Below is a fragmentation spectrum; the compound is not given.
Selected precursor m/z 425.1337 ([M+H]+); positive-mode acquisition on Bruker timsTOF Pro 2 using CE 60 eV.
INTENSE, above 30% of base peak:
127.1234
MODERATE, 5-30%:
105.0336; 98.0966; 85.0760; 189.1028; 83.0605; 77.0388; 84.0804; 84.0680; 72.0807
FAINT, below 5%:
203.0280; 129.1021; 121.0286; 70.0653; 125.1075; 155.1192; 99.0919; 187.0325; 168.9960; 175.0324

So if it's [M+H]+, the molecule itself is 425.1337 - 1.0073 = 424.1264 Da.
235 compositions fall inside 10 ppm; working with C18H24N4O4S2 (+6.0 ppm; RDBE 9).
Which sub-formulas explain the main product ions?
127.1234 C7H15N2+, loss of C11H10N2O4S2
105.0336 C7H5O+, loss of C11H20N4O3S2; benzoyl
98.0966 C6H12N+, loss of C12H13N3O4S2
85.0760 C4H9N2+, loss of C14H16N2O4S2
84.0804 C5H10N+, loss of C13H15N3O4S2
83.0605 C4H7N2+, loss of C14H18N2O4S2
77.0388 C6H5+, loss of C12H20N4O4S2; phenyl
Product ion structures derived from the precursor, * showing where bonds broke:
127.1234 *C(CC)N1CCN(*)CC1
105.0336 *C(=O)c1ccc(*)cc1
85.0760 *N1CCN(*)CC1
83.0605 *N1CCN(*)CC1
The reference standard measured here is 4-{[4-(1-hydroxybutan-2-yl)piperazin-1-yl]sulfonyl}-N-(1,3-thiazol-2-yl)benzamide, C18H24N4O4S2, c1cc(C(=O)Nc2nccs2)ccc1S(=O)(=O)N1CCN(C(CC)CO)CC1.
